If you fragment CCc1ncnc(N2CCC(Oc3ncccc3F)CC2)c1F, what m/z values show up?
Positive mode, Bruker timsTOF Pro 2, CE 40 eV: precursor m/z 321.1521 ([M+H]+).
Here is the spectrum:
{[154.0783, 100] [208.1249, 20][C11H15FN3+] [180.0934, 17][C9H11FN3+] [114.0354, 3][C5H5FNO+] [125.0515, 3]}
CCS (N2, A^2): 175.1
